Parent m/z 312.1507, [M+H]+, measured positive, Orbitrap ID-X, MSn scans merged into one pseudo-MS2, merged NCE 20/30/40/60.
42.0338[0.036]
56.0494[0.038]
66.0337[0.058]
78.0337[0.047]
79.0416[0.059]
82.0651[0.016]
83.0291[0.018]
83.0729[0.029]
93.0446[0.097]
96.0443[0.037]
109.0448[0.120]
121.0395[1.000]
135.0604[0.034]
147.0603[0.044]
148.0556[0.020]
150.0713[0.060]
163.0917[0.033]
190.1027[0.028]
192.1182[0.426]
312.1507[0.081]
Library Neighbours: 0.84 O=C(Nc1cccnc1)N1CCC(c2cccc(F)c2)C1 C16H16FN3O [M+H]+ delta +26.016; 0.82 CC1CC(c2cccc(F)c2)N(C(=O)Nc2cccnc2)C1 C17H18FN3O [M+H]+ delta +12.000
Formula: C18H18FN3O
Fragments: 192.1182 C12H15FN+, 121.0395 C6H5N2O+, 109.0448 C7H6F+, 93.0446 C5H5N2+, 79.0416 C5H5N+
Diagnostic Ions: 109.0448 = fluorobenzyl
Smiles: c1(C=C2CCN(C(=O)Nc3ccncc3)CC2)ccccc1F
